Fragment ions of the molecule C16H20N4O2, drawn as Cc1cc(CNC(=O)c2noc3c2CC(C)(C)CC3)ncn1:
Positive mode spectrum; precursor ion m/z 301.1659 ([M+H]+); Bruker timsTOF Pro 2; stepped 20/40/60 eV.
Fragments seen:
Large (> 30 %): 301.167 [C16H21N4O2+] | Medium (5–30 %): 80.050 [C5H6N+], 95.062 [C5H7N2+], 107.061 [C6H7N2+], 122.072 [C6H8N3+], 123.079, 150.067 [C7H8N3O+], 178.087 [C10H12NO2+], 283.156 [C16H19N4O+] | Small (≤ 5 %): 91.055, 134.071 [C7H8N3+], 152.108 [C9H14NO+], 162.092 [C10H12NO+], 207.113 [C11H15N2O2+], 256.146
CCS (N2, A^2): 178.8
